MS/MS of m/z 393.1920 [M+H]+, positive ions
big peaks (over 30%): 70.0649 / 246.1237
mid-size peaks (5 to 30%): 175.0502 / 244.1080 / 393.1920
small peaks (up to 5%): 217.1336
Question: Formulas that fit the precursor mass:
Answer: C22H24N4O3 (-0.3 ppm), C19H28ClF3N2O (+1.3 ppm), C13H30ClFN4O6 (+2.4 ppm), C15H30F2O9 (-2.7 ppm); 46 CHNOPSFCl formulas within 5 ppm
Question: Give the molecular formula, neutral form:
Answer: C22H24N4O3
Question: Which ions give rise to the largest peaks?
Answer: 246.1237 C13H16N3O2+, 244.1080 C13H14N3O2+, 217.1336 C13H17N2O+, 175.0502 C9H7N2O2+, 70.0649 C4H8N+
Question: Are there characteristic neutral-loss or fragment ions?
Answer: 70.0649 = pyrrolinium (proline/pyrrolidine immonium)
Question: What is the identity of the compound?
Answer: N-(3,5-dimethylphenyl)-2-[3-(3-methoxyphenyl)-1,2,4-oxadiazol-5-yl]pyrrolidine-1-carboxamide
Question: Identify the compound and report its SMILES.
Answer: COc1cccc(-c2noc(C3CCCN3C(=O)Nc3cc(C)cc(C)c3)n2)c1
Question: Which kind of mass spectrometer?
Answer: Orbitrap ID-X
Question: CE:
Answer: NCE 15%
